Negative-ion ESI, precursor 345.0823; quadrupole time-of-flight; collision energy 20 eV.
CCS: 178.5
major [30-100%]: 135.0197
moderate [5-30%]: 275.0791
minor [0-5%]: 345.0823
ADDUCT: [M-H]-
NEUTRAL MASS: 346.0889
CANDIDATE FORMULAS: C13H13F3N4O4 (+2.0 ppm), C13H21F3O3S2 (+3.3 ppm), C15H20Cl2F4 (+5.1 ppm), C16H24ClO2PS (-7.9 ppm); 102 CHNOPSFCl formulas within 10 ppm
FORMULA: C13H13F3N4O4
GROUPS: amide, furan, trifluoromethyl
NAME: N-{[5-(furan-2-yl)-1,2,4-oxadiazol-3-yl]methyl}-2-methyl-2-(2,2,2-trifluoroacetamido)propanamide
SMILES: CC(C)(NC(=O)C(F)(F)F)C(=O)NCc1noc(-c2ccco2)n1
